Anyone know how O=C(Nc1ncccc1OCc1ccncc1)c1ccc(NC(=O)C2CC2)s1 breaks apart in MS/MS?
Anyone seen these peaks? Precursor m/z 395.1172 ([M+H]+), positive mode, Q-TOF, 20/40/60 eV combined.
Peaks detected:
mz[126.001]=100[C5H4NOS+] mz[395.119]=71[C20H19N4O3S+] mz[194.027]=45[C9H8NO2S+] mz[202.098]=15[C11H12N3O+] mz[93.058]=14[C6H7N+] mz[110.048]=7[C5H6N2O+] mz[228.077]=6[C12H10N3O2+] mz[100.022]=4[C4H6NS+]
